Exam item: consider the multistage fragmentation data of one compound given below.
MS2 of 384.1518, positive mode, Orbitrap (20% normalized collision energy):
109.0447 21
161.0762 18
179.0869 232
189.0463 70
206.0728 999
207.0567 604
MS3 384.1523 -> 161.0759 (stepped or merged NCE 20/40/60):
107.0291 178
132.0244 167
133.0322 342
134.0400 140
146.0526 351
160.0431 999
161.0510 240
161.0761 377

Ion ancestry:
C21H20F2N3O2+ -(C10H10FN3O2)-> C11H10F+
How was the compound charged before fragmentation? [M+H]+. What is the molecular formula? C21H19F2N3O2. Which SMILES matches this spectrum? O=C(NC1(c2ccc(F)cc2)CCOCC1)c1ccn(-c2ccccc2F)n1.
